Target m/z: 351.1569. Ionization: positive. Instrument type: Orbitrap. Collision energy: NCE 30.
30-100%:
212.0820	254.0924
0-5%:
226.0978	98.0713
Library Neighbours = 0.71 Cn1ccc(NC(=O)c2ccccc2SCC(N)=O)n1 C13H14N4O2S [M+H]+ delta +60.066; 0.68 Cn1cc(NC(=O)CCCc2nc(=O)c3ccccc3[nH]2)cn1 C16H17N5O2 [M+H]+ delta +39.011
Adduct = [M+H]+
Formula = C18H18N6O2
Name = EiM08-38283
Smiles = Cc1nc2c3ccccc3[nH]n2c(=O)c1CCC(=O)Nc1cnn(C)c1
